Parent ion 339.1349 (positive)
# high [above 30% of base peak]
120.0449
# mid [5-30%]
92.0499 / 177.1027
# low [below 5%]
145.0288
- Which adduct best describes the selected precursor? [M+H]+
- Calc. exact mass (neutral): 338.1267
- What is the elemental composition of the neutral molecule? C19H18N2O4
- Assign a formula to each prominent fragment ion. 177.1027 C10H13N2O+; 145.0288 C9H5O2+; 120.0449 C7H6NO+; 92.0499 C6H6N+
- Enter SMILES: O=C(NCCCO)c1ccc(NC(=O)c2coc3ccccc23)cc1
- Instrument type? Bruker timsTOF Pro 2
- Collision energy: 20/40/60 eV combined
- CCS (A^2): 184.6
